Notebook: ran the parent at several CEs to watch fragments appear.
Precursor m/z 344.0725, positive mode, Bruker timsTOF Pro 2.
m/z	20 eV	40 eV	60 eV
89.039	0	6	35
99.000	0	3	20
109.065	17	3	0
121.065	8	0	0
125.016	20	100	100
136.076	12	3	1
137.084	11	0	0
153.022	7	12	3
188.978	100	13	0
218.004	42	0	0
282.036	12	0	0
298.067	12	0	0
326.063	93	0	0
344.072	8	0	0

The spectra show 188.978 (C7H6ClO2S+) as the strongest signal at low energy, with 125.016 (C7H6Cl+) taking its place at high energy.
Adduct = [M+H]+
Formula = C15H18ClNO4S
Smiles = Cc1cc(S(=O)(=O)N2CC(C(=O)O)C(C3CC3)C2)ccc1Cl
